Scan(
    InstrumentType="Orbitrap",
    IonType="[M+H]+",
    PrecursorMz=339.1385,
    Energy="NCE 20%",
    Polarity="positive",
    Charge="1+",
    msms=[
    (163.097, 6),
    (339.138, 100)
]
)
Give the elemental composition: C17H18N6S. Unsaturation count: 12. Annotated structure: CCCc1cc(-c2nn3c(Cc4ccccc4)nnc3s2)n(C)n1. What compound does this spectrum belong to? 3-benzyl-6-(1-methyl-3-propyl-1H-pyrazol-5-yl)[1,2,4]triazolo[3,4-b][1,3,4]thiadiazole.
